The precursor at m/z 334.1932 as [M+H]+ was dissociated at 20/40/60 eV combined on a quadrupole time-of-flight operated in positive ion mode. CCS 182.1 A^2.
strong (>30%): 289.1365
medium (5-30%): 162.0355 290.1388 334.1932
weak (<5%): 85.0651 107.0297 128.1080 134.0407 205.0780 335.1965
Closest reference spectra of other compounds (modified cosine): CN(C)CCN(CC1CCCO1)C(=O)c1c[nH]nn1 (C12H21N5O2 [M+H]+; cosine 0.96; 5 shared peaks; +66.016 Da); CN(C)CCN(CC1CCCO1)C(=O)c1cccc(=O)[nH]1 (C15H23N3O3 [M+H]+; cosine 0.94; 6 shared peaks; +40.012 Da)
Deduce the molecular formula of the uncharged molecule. C18H24FN3O2
Which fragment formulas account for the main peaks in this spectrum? 289.1365 C16H18FN2O2+, 205.0780 C11H10FN2O+, 162.0355 C9H5FNO+
Which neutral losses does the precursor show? C2H7N (dimethylamine or ethylamine) to 289.1365
rdbe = 8
Translate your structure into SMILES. CN(C)CCN(CC1CCCO1)C(=O)c1cc2c(F)cccc2[nH]1
